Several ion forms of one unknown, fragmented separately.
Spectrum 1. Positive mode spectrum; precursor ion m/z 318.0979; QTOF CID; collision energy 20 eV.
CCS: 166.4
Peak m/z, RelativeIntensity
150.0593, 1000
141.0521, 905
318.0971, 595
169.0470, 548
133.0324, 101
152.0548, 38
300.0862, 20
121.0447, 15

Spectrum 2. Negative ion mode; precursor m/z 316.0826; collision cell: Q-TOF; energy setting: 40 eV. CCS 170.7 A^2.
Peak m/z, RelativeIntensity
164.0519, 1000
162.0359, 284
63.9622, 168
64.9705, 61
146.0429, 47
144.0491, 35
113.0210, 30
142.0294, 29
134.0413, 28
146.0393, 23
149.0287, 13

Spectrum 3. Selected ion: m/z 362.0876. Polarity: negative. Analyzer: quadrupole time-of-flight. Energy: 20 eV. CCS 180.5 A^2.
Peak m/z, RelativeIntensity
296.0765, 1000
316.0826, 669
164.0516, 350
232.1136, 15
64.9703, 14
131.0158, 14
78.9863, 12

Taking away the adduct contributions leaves 317.0906 from 318.0979 as [M+H]+, 317.0899 from 316.0826 as [M-H]-, 317.0894 from 362.0876 as [M+HCOO]-.
{"formula": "C14H17F2NO3S", "fragments": "from the [M-H]- precursor, 164.0519 C9H7FNO-, 162.0359 C9H5FNO-, 144.0491 C6H10NOS-, 64.9705 HO2S-, 63.9622 O2S-", "smiles": "O=C(CCc1cc(F)ccc1F)NCC1CCS(=O)(=O)C1"}
